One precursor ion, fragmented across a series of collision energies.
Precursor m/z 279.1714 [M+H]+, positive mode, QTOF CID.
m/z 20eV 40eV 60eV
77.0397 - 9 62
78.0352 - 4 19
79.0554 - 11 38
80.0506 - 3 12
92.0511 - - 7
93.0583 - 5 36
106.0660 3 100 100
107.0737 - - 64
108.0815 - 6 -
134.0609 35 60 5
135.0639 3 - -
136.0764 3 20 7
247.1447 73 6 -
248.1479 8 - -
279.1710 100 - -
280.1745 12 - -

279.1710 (C15H23N2O3+) rules the low-energy spectrum, and 106.0660 (C7H8N+) rules the high-energy one.
What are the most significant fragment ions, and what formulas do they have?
247.1447 C14H19N2O2+; 136.0764 C8H10NO+; 134.0609 C8H8NO+; 107.0737 C7H9N+; 106.0660 C7H8N+; 93.0583 C6H7N+; 80.0506 C5H6N+; 79.0554 C6H7+
Elemental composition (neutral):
C15H22N2O3
What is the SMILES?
CCc1cncc(C(=O)N2CC(OC)CC2COC)c1
